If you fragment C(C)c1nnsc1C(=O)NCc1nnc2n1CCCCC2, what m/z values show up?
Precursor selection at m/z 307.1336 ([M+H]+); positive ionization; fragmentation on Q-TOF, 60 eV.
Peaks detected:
strong (>30%): 96.056 [C4H6N3+] 122.072 [C6H8N3+] 136.087 [C7H10N3+] 150.103 [C8H12N3+]
medium (5-30%): 82.052 83.048 85.010 96.081 97.063 110.059 138.103 [C7H12N3+] 165.114 [C8H13N4+]
CCS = 175.2
